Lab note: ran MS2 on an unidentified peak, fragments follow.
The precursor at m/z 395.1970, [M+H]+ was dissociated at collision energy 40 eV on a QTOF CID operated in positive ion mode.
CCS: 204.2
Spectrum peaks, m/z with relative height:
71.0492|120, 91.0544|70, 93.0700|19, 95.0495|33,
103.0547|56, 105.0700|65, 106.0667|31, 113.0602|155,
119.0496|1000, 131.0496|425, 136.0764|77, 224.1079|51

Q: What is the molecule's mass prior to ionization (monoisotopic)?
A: 394.1893
Q: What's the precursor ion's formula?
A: C23H27N2O4+
Q: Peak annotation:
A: 136.0764 C8H10NO+; 131.0496 C9H7O+; 119.0496 C8H7O+; 113.0602 C6H9O2+; 105.0700 C8H9+; 103.0547 C8H7+; 91.0544 C7H7+; 71.0492 C4H7O+
Q: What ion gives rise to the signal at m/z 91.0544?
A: C7H7+
Q: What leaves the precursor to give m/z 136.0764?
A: C15H17NO3
Q: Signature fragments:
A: 91.0544 = benzyl/tropylium
Q: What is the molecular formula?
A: C23H26N2O4
Q: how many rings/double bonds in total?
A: 12
Q: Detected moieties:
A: carboxylic acid, amide, benzene ring
Q: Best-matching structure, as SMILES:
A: Cc1ccc(C(=O)NC(CC(=O)NC2(CC(=O)O)CCC2)c2ccccc2)cc1
